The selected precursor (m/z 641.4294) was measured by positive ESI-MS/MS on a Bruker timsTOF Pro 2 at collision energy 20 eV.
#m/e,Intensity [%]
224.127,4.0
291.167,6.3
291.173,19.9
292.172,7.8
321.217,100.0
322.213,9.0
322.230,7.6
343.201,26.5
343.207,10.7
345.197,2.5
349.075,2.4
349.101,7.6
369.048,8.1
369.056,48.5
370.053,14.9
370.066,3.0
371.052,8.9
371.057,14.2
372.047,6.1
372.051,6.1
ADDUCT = [2M+H]+
NEUTRAL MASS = 320.2100
FORMULA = C18H28N2O3
PRECURSOR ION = C36H57N4O6+
SMILES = CC(NC(=O)NC(CCO)C(C)(C)C)C1COc2ccccc21
